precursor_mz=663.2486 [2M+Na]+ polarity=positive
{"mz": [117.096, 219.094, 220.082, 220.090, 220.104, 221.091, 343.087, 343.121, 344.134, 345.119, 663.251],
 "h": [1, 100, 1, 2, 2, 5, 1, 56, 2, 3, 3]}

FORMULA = C15H20N4O2S
SMILES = N(C)(CC1CCCc2sc(C)nc21)C(=O)Nc1nocc1C
NAME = 3-methyl-1-(4-methyl-1,2-oxazol-3-yl)-3-[(2-methyl-4,5,6,7-tetrahydro-1,3-benzothiazol-4-yl)methyl]urea
INSTRUMENT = Bruker timsTOF Pro 2
COLLISION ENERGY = stepped 20/40/60 eV
CCS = 261.7
